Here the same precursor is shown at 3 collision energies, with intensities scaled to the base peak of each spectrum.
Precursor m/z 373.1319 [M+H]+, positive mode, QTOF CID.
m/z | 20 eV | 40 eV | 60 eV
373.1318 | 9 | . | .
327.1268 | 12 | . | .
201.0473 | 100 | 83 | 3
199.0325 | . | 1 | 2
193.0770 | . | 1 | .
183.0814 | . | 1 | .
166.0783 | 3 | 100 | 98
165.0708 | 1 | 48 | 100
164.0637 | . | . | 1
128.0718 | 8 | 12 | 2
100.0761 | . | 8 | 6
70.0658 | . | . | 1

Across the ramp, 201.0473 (C13H10Cl+) is the base peak at the low end and 165.0708 (C13H9+) at the high end.
{"formula": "C20H21ClN2O3", "smiles": "O=C(CN1CCCC1C(=O)O)NC(c1ccccc1)c1cccc(Cl)c1"}
